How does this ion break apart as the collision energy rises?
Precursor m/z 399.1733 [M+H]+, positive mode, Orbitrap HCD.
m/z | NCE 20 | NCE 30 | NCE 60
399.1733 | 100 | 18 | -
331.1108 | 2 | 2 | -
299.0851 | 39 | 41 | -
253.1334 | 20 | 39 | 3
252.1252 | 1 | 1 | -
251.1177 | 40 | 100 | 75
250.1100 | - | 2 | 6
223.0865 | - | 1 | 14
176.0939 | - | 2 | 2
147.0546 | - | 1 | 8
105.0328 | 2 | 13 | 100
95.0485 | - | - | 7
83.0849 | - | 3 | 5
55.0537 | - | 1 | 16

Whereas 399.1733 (C22H27N2O3S+) is the most intense fragment under gentle conditions, 105.0328 (C7H5O+) prevails under harsh ones.
Note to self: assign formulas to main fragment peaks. 299.0851 C16H15N2O2S+; 253.1334 C16H17N2O+; 251.1177 C16H15N2O+; 223.0865 C14H11N2O+; 105.0328 C7H5O+; 55.0537 C4H7+
Formula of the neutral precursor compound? C22H26N2O3S
Which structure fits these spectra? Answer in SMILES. O=C(c1ccccc1)N1CCCc2ccc(NS(=O)(=O)C3CCCCC3)cc21
